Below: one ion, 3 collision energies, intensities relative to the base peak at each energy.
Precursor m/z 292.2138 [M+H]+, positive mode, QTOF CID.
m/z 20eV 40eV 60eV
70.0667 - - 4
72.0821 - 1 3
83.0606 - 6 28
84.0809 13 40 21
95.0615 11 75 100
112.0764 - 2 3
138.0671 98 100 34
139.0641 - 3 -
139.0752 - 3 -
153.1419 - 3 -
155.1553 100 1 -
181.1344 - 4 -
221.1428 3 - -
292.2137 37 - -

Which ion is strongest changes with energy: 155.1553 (C9H19N2+) at the low end, 95.0615 (C5H7N2+) at the high end.
fragments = 155.1553 C9H19N2+; 138.0671 C6H8N3O+; 95.0615 C5H7N2+; 84.0809 C5H10N+; 83.0606 C4H7N2+
formula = C15H25N5O
smiles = Cn1cncc1CNC(=O)N1CCCC(N2CCCC2)C1
